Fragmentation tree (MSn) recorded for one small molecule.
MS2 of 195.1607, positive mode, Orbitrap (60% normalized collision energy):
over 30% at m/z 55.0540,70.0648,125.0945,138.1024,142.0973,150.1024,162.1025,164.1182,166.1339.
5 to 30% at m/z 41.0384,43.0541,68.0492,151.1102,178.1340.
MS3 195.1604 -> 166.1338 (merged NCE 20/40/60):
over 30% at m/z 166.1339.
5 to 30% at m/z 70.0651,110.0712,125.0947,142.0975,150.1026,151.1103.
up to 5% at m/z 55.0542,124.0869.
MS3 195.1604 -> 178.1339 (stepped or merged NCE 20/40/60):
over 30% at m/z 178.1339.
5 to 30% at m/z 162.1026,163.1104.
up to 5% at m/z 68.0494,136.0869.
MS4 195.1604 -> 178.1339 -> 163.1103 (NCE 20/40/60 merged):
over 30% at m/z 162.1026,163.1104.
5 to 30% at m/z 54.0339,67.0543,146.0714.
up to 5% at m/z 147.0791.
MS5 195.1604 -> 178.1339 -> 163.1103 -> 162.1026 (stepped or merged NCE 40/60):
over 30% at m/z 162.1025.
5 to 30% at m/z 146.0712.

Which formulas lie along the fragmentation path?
C10H19N4+ -(CH3N)-> C9H16N3+
C10H19N4+ -(H3N)-> C10H16N3+ -(CH3)-> C9H13N3+ -(H)-> C9H12N3+
Adduct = [M+H]+
Formula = C10H18N4
Smiles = CC(C)c1nnc2n1CC(CN)CC2
